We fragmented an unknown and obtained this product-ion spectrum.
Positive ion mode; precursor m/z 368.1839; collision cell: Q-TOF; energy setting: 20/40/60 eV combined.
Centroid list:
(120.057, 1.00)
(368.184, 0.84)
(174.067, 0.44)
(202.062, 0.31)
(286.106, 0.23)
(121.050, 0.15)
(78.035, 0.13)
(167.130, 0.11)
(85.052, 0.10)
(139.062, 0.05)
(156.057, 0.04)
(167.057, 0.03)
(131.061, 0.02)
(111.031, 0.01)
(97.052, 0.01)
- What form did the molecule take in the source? [M+H]+
- What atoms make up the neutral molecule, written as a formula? C18H21N7O2
- Annotated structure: O=C(CCc1nc(-c2ccccn2)no1)Nc1ncn(C2CCCCC2)n1
